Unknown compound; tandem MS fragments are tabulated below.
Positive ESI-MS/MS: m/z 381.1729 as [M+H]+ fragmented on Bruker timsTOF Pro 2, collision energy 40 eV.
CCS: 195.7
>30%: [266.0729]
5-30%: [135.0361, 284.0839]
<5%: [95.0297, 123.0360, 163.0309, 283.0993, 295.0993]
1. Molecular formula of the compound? C21H21FN4O2
2. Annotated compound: 2-{1-[1-(4-fluorophenyl)-5-phenyl-1H-1,2,4-triazole-3-carbonyl]azetidin-3-yl}propan-2-ol
3. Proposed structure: C(C)(C)(O)C1CN(C(=O)c2nc(-c3ccccc3)n(-c3ccc(F)cc3)n2)C1
